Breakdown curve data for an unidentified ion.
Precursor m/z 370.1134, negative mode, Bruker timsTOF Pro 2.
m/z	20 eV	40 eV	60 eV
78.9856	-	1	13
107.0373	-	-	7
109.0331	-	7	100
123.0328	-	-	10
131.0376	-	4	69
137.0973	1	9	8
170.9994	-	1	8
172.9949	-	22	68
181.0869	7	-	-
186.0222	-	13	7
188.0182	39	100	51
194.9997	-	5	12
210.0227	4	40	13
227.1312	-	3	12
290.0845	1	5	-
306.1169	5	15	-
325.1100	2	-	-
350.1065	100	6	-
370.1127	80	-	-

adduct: [M-H]-
formula: C17H22FNO5S
name: 2-(1-{[(2-fluoro-5-methanesulfonylphenyl)carbamoyl]methyl}cyclohexyl)acetic acid
smiles: c1(S(C)(=O)=O)ccc(F)c(NC(=O)CC2(CC(=O)O)CCCCC2)c1
